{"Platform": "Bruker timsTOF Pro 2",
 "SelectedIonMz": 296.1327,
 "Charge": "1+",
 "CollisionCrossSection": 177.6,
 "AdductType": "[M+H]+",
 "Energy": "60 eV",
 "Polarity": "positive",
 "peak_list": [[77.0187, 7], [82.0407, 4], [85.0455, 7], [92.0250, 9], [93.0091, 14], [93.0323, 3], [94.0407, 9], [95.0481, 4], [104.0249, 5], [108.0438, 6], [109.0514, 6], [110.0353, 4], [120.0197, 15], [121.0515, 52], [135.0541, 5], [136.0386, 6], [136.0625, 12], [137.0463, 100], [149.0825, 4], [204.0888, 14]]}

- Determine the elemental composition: C13H15F2N5O
- Propose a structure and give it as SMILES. n1c(-c2cnc(NCC)cn2)noc1CC1CC(F)(F)C1
